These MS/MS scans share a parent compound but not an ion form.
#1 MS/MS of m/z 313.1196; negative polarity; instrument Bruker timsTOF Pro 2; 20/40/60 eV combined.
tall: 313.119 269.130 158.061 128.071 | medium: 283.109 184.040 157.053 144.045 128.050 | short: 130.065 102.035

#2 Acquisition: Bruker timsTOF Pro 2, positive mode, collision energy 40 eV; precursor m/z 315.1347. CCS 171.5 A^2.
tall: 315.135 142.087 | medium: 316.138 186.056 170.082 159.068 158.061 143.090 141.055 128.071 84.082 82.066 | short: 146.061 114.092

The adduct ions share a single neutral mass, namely 314.1269 from 313.1196 as [M-H]-, 314.1274 from 315.1347 as [M+H]+.
What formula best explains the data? C17H18N2O4
Assign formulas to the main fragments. from the [M-H]- precursor, 269.130 C16H17N2O2-; 184.040 C11H6NO2-; 158.061 C10H8NO-; 144.045 C9H6NO-; 128.071 C6H10NO2-
Any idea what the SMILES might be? CC1(C(=O)O)CCN(C(=O)Cn2ccc(=O)c3ccccc32)C1
